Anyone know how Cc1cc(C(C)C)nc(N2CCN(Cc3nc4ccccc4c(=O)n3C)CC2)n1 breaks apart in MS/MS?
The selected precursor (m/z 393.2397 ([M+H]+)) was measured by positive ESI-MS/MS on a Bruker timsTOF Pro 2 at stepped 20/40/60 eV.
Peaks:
s, above 30% of base peak: 178.1347 [C10H16N3+] / 204.1503 [C12H18N3+] / 233.1768 [C13H21N4+] / 393.2400 [C22H29N6O+]
m, 5-30%: 152.1190 [C8H14N3+]
